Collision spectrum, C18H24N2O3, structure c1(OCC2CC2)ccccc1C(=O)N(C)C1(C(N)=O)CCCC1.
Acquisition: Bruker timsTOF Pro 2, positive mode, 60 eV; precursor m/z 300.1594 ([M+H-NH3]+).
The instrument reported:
<65.038, 88> C5H5+
<77.038, 95> C6H5+
<91.054, 289> C7H7+
<93.034, 323> C6H5O+
<98.097, 59> C6H12N+
<103.054, 22> C8H7+
<105.033, 78> C7H5O+
<107.049, 95> C7H7O+
<115.054, 50> C9H7+
<116.062, 32> C9H8+
<121.029, 999> C7H5O2+
<127.054, 32> C10H7+
<128.062, 78> C10H8+
<131.049, 42> C9H7O+
<132.057, 59> C9H8O+
<133.029, 70> C8H5O2+
